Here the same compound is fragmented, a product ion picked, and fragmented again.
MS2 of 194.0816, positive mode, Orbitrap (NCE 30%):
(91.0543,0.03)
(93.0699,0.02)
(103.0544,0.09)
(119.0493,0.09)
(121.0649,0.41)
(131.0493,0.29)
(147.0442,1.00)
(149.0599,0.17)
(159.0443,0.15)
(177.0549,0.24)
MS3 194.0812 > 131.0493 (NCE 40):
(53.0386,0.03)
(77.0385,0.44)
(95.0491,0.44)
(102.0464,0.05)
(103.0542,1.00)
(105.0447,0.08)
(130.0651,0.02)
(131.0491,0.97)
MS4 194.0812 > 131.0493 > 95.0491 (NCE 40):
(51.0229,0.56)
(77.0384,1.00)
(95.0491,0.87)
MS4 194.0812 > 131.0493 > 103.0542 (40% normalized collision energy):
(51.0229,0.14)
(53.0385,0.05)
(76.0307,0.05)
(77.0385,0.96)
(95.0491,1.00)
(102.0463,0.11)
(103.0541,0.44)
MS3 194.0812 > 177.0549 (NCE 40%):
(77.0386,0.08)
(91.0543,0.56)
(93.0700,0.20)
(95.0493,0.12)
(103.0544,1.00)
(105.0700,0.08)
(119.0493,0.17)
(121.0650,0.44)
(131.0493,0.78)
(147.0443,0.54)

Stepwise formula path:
C10H12NO3+ -(CH5NO2)-> C9H7O+ -(C3)-> C6H7O+
C10H12NO3+ -(CH5NO2)-> C9H7O+ -(CO)-> C8H7+
C10H12NO3+ -(H3N)-> C10H9O3+
Which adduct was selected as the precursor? [M+H]+. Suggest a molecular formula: C10H11NO3. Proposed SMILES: NC1(C(=O)O)CCOc2ccccc21.
